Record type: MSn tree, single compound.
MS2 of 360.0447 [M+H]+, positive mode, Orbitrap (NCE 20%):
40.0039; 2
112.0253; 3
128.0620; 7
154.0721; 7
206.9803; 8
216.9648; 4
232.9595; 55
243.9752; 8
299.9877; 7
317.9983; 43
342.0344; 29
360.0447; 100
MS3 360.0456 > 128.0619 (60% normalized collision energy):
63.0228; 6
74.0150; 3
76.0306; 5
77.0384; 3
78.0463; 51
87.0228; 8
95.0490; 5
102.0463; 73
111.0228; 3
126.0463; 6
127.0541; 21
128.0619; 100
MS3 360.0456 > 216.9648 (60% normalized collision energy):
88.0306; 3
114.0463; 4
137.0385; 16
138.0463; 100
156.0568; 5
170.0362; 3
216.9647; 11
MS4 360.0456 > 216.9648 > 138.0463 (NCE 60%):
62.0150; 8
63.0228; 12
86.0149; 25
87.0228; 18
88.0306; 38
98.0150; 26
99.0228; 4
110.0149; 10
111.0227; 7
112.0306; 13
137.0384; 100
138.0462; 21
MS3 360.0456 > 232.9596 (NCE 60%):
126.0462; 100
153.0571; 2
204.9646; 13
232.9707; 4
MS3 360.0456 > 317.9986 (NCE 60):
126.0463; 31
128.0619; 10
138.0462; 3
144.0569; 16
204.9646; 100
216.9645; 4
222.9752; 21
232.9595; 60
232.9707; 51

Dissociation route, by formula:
C15H15BrN5O+ -(C5H7BrN5O)-> C10H8+
C15H15BrN5O+ -(C4H9N5O)-> C11H6Br+ -(Br)-> C11H6+
C15H15BrN5O+ -(C4H9N5)-> C11H6BrO+
C15H15BrN5O+ -(C3H6)-> C12H9BrN5O+
{"formula": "C15H14BrN5O", "smiles": "CCCn1nnc(NC(=O)c2cccc3c(Br)cccc23)n1", "name": "5-bromo-N-(2-propyl-2H-tetraazol-5-yl)-1-naphthamide"}
